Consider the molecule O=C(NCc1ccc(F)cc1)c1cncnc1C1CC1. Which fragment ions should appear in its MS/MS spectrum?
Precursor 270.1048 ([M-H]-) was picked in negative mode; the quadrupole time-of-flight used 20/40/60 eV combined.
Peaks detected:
-----
93.0457: 4 C5H5N2-
117.0462: 16 C7H5N2-
119.0617: 100 C7H7N2-
122.0413: 20 C7H5FN-
150.0359: 12 C8H5FNO-
270.1052: 58 C15H13FN3O-
-----
CCS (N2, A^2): 165.0
